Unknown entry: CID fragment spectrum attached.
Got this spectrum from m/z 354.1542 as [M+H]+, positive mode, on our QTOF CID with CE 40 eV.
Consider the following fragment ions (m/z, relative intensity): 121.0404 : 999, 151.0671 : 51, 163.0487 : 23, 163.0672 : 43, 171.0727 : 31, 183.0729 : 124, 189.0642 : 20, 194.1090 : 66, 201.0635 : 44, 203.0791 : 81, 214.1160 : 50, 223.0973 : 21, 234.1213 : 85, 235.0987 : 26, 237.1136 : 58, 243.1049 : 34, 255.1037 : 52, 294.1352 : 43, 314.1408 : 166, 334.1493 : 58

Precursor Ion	C16H19F3N5O+
Formula	C16H18F3N5O
Rdbe	9
Name	3-methyl-1-(pyridin-3-yl)-3-{[2-(trifluoromethyl)-5H,6H,7H,8H-imidazo[1,2-a]pyridin-6-yl]methyl}urea
Smiles	CN(CC1CCc2nc(C(F)(F)F)cn2C1)C(=O)Nc1cccnc1
